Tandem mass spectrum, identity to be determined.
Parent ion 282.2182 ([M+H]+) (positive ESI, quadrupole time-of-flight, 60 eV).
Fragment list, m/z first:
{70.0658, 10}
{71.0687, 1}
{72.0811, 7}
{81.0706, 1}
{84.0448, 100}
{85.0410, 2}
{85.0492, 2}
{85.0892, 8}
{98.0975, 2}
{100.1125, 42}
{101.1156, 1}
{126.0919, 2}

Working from [M+H]+: M = 282.2182 - 1.0073 = 281.2109 Da.
Only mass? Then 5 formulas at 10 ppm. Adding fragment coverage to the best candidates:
C8H27N9S -0.3 ppm, 38%
C15H27N3O2 +2.1 ppm, 97%
C10H28ClN7 +5.2 ppm, 32%
C8H24FN9O +7.6 ppm, 38%
Evidence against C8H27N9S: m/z 85.0410 is matched only by C3H5N2O+ from C15H27N3O2.
With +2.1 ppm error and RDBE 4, C15H27N3O2 fits the fragments better than the alternatives.
Fragment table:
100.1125 C6H14N+, loss of C9H14N2O2
85.0892 C5H11N+, loss of C10H17N2O2
84.0448 C4H6NO+, loss of C11H22N2O
72.0811 C4H10N+, loss of C11H18N2O2
70.0658 C4H8N+, loss of C11H20N2O2; pyrrolinium (proline/pyrrolidine immonium)
Fragmentation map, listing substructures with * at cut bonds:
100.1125 *N(CC)CC(=C)C
85.0892 *CN(*)C(C)(C)C
72.0811 *N(*)C(C)(C)C
Answer: C15H27N3O2, C=C(C)CN(CC)C(=O)NC1CC(=O)N(C(C)(C)C)C1
